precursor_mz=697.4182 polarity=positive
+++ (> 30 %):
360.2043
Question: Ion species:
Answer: [2M+Na]+
Question: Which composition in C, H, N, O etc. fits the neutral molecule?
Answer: C21H27N3O
Question: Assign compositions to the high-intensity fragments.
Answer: 360.2043 C21H27N3NaO+
Question: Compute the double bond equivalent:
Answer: 10
Question: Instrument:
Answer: Bruker timsTOF Pro 2
Question: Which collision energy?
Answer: stepped 20/40/60 eV
Question: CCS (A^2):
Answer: 249.7
